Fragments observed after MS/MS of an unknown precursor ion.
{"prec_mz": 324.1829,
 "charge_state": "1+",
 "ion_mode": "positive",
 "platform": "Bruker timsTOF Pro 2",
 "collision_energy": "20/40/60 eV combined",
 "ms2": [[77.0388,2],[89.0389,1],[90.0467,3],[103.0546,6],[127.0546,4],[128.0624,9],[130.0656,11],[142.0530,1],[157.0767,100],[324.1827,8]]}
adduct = [M+H]+
neutral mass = 323.1746
precursor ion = C18H22N5O+
fragments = 157.0767 C10H9N2+, 130.0656 C9H8N+, 128.0624 C10H8+, 127.0546 C10H7+, 103.0546 C8H7+
diagnostic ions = 77.0388 = phenyl
formula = C18H21N5O
rdbe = 11
groups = tertiary amine; benzene ring; morpholine; pyrazole
smiles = c1cnn(CC2CN(Cc3ccc(-n4cccn4)cc3)CCO2)c1
